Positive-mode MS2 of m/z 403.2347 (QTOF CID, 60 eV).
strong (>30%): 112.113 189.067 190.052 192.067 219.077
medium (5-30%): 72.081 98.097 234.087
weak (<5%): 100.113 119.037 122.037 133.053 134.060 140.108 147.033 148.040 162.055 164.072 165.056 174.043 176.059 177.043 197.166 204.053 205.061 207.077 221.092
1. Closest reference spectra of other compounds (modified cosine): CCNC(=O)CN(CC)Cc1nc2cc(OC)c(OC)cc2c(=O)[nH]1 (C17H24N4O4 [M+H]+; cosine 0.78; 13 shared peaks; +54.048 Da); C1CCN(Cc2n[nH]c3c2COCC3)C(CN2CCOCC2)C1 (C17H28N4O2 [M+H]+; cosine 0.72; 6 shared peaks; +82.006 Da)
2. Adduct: [M+H]+
3. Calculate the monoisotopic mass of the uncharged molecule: 402.2267
4. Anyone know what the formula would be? C21H30N4O4
5. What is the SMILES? CCN(CC(=O)N1CCCCCC1)Cc1nc2cc(OC)c(OC)cc2c(=O)[nH]1
